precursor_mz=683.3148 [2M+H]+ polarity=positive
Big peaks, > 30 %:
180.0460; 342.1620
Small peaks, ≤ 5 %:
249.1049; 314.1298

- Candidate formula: C19H20FN3O2
- Structure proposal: CC(=O)Nc1cc(C(=O)N2CCC(Nc3ccccc3)C2)ccc1F
- Which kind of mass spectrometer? Bruker timsTOF Pro 2
- CE: stepped 20/40/60 eV
- CCS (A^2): 242.2
